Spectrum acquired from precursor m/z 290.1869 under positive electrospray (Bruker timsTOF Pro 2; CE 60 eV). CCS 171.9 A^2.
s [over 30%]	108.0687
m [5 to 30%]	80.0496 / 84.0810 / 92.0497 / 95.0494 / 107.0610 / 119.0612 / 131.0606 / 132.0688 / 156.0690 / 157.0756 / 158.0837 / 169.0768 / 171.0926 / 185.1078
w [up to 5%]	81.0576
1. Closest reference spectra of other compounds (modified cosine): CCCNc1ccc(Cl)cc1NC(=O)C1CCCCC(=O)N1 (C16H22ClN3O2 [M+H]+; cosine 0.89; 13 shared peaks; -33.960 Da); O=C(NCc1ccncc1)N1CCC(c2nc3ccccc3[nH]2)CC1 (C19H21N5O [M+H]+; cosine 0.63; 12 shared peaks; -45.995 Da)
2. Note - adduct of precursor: [M+H]+
3. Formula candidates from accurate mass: C9H23N9S (-0.3 ppm), C16H23N3O2 (+2.1 ppm), C9H20FN9O (+7.4 ppm); 9 CHNOPSFCl formulas within 10 ppm
4. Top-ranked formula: C16H23N3O2
5. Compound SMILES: CCCNc1ccccc1NC(=O)C1CCCCC(=O)N1
